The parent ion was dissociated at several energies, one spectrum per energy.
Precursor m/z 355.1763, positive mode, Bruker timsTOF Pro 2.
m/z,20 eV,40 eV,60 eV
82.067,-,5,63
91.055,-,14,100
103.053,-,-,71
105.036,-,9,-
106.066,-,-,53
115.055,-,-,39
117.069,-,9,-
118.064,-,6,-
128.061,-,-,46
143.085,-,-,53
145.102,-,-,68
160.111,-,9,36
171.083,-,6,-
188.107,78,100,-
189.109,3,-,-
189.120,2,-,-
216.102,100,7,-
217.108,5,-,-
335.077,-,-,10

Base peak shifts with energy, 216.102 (C13H14NO2+) first, then 91.055 (C7H7+) at the top of the ramp.
adduct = [M+H]+
fragments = 216.102 C13H14NO2+; 145.102 C11H13+; 143.085 C11H11+; 115.055 C9H7+; 106.066 C7H8N+; 103.053 C8H7+; 91.055 C7H7+; 82.067 C5H8N+
formula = C19H22N4O3
smiles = Cn1cc(NC(=O)C(c2ccccc2)N2CCCCC2=O)cc1C(N)=O
